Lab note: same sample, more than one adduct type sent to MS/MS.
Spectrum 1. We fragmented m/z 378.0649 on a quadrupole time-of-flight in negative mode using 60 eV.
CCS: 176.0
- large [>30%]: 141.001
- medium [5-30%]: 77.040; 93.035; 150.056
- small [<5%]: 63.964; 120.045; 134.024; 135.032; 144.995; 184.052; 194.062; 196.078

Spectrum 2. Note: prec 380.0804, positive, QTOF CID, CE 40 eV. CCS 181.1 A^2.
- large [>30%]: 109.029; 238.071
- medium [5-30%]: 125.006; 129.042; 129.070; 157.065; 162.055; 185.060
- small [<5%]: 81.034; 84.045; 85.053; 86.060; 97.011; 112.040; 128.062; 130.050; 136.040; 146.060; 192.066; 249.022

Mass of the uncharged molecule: 379.0722 from 378.0649 as [M-H]-, 379.0731 from 380.0804 as [M+H]+.
{"formula": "C17H17NO7S", "fragments": "from the [M+H]+ precursor, 238.071 C11H12NO5+, 162.055 C9H8NO2+, 129.042 C5H7NO3+, 125.006 C6H5OS+, 109.029 C6H5O2+", "smiles": "O=C(O)C1CN(C(=O)c2occc2CS(=O)(=O)c2ccccc2)CCO1"}
